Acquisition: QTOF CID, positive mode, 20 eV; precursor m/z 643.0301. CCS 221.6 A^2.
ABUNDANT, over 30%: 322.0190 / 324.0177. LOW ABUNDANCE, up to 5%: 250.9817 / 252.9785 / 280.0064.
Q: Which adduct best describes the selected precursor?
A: [2M+H]+
Q: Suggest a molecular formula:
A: C13H12BrN3O2
Q: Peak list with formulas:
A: 322.0190 C13H13BrN3O2+, 280.0064 C11H11BrN3O+
Q: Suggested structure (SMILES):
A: CC(=O)N1CC(c2nc(-c3ccccc3Br)no2)C1
